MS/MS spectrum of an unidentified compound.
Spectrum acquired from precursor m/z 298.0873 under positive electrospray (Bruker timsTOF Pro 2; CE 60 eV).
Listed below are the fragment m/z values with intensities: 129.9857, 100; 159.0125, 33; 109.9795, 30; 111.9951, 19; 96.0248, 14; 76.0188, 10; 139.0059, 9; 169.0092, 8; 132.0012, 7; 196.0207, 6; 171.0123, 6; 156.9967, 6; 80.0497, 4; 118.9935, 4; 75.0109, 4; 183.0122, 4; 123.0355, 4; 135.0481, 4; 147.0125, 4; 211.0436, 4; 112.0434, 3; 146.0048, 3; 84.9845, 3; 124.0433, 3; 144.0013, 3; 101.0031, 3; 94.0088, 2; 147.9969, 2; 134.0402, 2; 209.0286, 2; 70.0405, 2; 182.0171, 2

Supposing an [M+H]+ ion, M works out to 298.0873 - 1.0073 = 297.0800 Da.
Mass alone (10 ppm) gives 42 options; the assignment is C12H13ClFN5O, error +2.6 ppm, RDBE 8.
MS2 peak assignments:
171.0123 C7H5ClFN2+, loss of C5H9N3O
159.0125 C6H5ClFN2+, loss of C6H9N3O
156.9967 C6H3ClFN2+, loss of C6H11N3O
139.0059 C6H4ClN2+, loss of C6H10FN3O
132.0012 C5H4ClFN+, loss of C7H10N4O
129.9857 C5H2ClFN+, loss of C7H12N4O
111.9951 C5H3ClN+, loss of C7H11FN4O
109.9795 C5HClN+, loss of C7H13FN4O
96.0248 C5H3FN+, loss of C7H11ClN4O
Each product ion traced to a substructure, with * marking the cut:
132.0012 *c1ncc(Cl)cc1F
129.9857 *c1ncc(Cl)cc1F
111.9951 *c1cc(Cl)cnc1*
109.9795 *c1cc(Cl)cnc1*
Answer: 1-(5-chloro-3-fluoropyridin-2-yl)-3-[(1H-1,2,3-triazol-1-yl)methyl]pyrrolidin-3-ol; C12H13ClFN5O; OC1(Cn2ccnn2)CCN(c2ncc(Cl)cc2F)C1
FYI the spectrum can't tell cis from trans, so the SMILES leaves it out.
